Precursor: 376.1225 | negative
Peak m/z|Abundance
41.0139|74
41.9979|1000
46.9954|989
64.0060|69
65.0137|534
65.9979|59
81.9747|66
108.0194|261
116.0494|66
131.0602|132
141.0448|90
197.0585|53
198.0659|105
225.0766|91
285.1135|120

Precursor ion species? [M-H]-
Possible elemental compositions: C12H18ClF2N9O (+1.8 ppm), C20H19N5OS (-3.3 ppm), C10H24ClN5O8 (-4.1 ppm); 52 CHNOPSFCl formulas within 5 ppm
Candidate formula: C20H19N5OS
Resolved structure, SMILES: CSc1nn(Cc2ccccc2)c(N)c1-c1nc(-c2cccc(C)c2)no1
Instrument: Orbitrap ID-X
CE: NCE 60
